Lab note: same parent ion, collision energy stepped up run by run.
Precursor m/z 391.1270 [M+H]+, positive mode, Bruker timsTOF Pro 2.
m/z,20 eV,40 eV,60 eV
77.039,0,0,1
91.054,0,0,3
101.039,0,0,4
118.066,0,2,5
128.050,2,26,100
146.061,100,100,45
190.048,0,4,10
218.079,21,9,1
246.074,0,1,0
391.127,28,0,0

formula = C20H17F3N2O3
smiles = C1(=O)CC(C(=O)N2CCCc3cc(OC(F)(F)F)ccc32)c2ccccc2N1
